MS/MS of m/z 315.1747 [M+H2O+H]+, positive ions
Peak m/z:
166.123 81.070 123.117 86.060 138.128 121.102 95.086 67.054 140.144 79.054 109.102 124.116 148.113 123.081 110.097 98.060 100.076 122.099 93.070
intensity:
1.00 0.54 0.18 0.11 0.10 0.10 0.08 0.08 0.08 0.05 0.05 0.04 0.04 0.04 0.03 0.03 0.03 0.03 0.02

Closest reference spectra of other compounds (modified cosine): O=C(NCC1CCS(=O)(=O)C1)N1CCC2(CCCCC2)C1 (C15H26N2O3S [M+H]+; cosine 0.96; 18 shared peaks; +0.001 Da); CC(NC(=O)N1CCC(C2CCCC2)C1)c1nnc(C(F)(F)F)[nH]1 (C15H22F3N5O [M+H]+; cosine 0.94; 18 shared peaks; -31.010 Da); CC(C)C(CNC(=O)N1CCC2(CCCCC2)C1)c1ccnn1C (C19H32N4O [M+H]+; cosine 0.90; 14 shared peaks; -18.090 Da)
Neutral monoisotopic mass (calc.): 296.1558
Deduce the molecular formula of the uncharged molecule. C15H24N2O2S
Identify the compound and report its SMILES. O=C(C1CSCN1C(=O)C1CCC1)N1CCCCCC1
Which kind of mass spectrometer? Bruker timsTOF Pro 2
Which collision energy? 40 eV
Collision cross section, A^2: 178.5
